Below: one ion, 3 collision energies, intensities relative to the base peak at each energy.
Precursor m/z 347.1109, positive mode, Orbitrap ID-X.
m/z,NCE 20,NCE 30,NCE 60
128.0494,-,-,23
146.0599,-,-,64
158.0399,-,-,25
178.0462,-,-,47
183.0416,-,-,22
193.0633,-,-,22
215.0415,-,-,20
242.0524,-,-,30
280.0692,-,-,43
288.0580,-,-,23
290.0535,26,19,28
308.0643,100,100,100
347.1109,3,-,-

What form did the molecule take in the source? [M+H]+
Identify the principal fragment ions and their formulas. 290.0535 C14H7F3N3O+, 242.0524 C13H6F2N3+, 193.0633 C12H7N3+
Predicted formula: C17H13F3N4O
Any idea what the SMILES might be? C=CCNC(=O)c1cnn2c(C(F)(F)F)cc(-c3ccccc3)nc12
